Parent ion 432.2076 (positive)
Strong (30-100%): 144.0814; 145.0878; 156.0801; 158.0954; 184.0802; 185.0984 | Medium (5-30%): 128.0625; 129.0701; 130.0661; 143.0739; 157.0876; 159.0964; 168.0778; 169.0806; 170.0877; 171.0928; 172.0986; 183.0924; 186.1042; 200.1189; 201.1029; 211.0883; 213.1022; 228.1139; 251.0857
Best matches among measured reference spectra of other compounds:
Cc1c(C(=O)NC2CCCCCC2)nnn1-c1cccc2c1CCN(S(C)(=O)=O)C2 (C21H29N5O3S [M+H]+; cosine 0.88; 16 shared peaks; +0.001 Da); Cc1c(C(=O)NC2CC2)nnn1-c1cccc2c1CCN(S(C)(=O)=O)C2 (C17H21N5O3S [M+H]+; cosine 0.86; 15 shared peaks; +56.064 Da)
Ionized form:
[M+H]+
Empirical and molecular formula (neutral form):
C21H29N5O3S
Give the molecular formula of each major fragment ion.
228.1139 C13H14N3O+; 200.1189 C12H14N3+; 184.0802 C9H14NOS+; 183.0924 C12H11N2+; 130.0661 C9H8N+
Candidate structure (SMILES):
Cc1c(C(=O)NC2CCC(C)CC2)nnn1-c1cccc2c1CCN(S(C)(=O)=O)C2
MS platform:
Bruker timsTOF Pro 2
Energy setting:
60 eV
Collision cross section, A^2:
210.7
